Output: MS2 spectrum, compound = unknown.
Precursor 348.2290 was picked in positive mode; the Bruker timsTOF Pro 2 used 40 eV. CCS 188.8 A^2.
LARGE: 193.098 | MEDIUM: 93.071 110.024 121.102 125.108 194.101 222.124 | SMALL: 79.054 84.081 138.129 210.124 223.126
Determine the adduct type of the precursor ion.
[M+H]+
Exact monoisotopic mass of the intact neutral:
347.2209
Ion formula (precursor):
C19H30N3O3+
Interpreted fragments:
222.124 C11H16N3O2+, 193.098 C10H13N2O2+, 93.071 C7H9+
Label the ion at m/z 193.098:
C10H13N2O2+
Going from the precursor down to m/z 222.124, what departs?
C8H14O
Characteristic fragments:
84.081 = tetrahydropyridinium (piperidine type)
Formula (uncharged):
C19H29N3O3
Calc. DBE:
7
Please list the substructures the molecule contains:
amide, alcohol, piperidine, pyrimidine
Assigned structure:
Cc1nc(C(C)(C)C)[nH]c(=O)c1C(=O)N1CCC2(O)CCCCC2C1
Proposed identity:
5-(4a-hydroxy-decahydroisoquinoline-2-carbonyl)-2-tert-butyl-6-methyl-3,4-dihydropyrimidin-4-one
